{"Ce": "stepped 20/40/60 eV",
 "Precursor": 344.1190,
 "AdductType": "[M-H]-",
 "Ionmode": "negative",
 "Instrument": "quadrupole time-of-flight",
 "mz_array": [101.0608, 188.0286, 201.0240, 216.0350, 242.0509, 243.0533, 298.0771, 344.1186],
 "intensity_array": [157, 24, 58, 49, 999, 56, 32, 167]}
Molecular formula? C16H19N5O2S. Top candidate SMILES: CCOC(=O)C(C)C(C)Nc1ccc2nnc(-c3ccsc3)n2n1. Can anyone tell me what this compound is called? ethyl 2-methyl-3-{[3-(thiophen-3-yl)-[1,2,4]triazolo[4,3-b]pyridazin-6-yl]amino}butanoate.
